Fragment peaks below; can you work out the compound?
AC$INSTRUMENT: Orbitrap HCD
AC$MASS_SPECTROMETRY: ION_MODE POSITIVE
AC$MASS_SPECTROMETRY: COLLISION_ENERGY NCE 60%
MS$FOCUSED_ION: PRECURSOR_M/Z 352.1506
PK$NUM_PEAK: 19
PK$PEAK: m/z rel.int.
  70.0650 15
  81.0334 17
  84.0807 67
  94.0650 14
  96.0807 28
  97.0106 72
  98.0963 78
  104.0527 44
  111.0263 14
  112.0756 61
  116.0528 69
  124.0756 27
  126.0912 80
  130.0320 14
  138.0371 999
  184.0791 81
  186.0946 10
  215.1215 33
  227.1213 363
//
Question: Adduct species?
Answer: [M+H]+
Question: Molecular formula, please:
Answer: C17H25N3OS2
Question: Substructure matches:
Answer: amide, tertiary amine, thioether, piperidine, thiazole
Question: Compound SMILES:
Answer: n1c(CN2CCCC(C(=O)N3CCSCC3)C2)sc2c1CCC2
